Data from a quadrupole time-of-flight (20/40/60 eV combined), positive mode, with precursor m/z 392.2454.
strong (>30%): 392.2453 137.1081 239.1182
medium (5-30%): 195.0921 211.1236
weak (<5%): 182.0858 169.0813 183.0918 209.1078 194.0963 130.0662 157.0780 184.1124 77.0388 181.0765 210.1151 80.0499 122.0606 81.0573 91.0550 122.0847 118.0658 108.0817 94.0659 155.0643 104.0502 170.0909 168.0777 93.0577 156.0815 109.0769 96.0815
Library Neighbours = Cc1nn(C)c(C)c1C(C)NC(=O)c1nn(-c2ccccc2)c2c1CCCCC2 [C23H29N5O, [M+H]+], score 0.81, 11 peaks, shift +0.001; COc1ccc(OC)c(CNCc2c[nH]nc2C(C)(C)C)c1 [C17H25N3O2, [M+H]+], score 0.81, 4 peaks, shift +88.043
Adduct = [M+H]+
Neutral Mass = 391.2372
Candidate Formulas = C21H34N3O2P (-1.9 ppm), C23H29N5O (+2.3 ppm), C15H33N7O3S (+4.0 ppm), C12H31F2N7O5 (+6.8 ppm); 33 CHNOPSFCl formulas within 10 ppm
Formula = C23H29N5O
Rdbe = 12
Smiles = Cc1nn(C)c(C)c1CCNC(=O)c1nn(-c2ccccc2)c2c1CCCCC2
